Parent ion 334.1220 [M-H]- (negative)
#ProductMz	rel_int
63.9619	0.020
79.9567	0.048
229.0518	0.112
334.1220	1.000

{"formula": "C16H21N3O3S", "fragments": "229.0518 C8H11N3O3S-; 79.9567 O3S-", "smiles": "c1(CS(=O)(=O)Nc2cnn(C3CCOCC3)c2)cccc(C)c1", "instrument": "Orbitrap ID-X", "collision_energy": "NCE 20"}
